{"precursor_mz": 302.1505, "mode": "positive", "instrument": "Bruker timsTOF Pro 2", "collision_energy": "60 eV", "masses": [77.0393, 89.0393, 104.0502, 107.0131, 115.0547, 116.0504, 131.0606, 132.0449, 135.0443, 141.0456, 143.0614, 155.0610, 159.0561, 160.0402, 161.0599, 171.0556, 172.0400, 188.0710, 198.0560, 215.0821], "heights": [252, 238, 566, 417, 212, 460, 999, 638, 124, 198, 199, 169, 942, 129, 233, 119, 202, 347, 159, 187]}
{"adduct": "[M+H]+", "formula": "C16H19N3O3", "smiles": "c1(-c2n[nH]cc2CN2CCC(O)C2)ccc2c(c1)OCCO2"}
